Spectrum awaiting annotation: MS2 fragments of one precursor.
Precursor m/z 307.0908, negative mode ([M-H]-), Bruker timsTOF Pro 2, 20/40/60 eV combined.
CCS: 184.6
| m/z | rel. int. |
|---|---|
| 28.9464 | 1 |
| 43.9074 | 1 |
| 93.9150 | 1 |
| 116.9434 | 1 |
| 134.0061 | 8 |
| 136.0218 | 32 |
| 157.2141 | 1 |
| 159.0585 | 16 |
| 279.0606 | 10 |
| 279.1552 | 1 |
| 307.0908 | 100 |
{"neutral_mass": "308.0983", "formula": "C18H16N2OS", "rdbe": "12", "smiles": "O=C(NC1CCSc2ccccc21)c1cc2ccccc2[nH]1"}
